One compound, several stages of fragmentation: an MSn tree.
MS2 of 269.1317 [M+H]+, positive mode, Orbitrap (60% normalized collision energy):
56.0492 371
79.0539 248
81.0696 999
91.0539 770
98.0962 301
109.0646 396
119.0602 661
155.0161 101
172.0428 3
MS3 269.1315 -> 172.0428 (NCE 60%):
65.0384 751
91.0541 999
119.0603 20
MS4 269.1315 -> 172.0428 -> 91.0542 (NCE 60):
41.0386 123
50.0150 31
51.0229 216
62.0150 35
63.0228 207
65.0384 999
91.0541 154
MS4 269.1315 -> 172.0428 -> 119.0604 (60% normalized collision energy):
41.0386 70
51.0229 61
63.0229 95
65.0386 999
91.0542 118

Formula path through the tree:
C13H21N2O2S+ -(C6H11N)-> C7H10NO2S+ -(H3NO2S)-> C7H7+
Predicted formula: C13H20N2O2S
Deduced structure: Cc1ccc(S(=O)(=O)NC2CCCCC2N)cc1
